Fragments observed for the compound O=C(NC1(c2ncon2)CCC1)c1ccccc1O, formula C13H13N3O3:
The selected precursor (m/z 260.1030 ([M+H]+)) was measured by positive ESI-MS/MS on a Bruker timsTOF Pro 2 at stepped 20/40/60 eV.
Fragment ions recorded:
65.038:5 70.065:4 84.081:3 93.034:13 121.029:100 123.055:4 140.083:12 205.066:2
